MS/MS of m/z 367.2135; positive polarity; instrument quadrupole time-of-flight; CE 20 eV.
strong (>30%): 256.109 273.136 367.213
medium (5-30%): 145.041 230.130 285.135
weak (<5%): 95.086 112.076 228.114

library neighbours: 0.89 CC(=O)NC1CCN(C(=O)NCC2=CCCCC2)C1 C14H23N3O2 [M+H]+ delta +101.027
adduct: [M+H]+
formula: C21H26N4O2
smiles: O=C(NCCC1=CCCC1)N1CCC(c2nc(-c3ccccc3)no2)CC1
